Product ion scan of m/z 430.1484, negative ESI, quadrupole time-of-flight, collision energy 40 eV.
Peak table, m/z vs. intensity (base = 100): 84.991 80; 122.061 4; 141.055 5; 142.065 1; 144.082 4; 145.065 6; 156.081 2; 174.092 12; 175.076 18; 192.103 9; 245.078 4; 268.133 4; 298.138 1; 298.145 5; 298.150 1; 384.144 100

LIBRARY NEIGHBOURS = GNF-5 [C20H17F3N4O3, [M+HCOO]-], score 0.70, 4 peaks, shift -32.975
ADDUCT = [M+HCOO]-
CANDIDATE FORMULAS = C19H22F3NO4 (+0.3 ppm), C22H21F2NO3 (+3.2 ppm), C15H18F3N7O2 (+7.2 ppm); 93 CHNOPSFCl formulas within 10 ppm
FORMULA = C19H22F3NO4
PRECURSOR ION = C20H23F3NO6-
NEUTRAL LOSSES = CH2O2 (formic acid from the adduct) to 384.144
SMILES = O=C(NC1(c2cccc(OC(F)(F)F)c2)CCOCC1)C1CC12CCOC2
NAME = N-{4-[3-(trifluoromethoxy)phenyl]oxan-4-yl}-5-oxaspiro[2.4]heptane-1-carboxamide
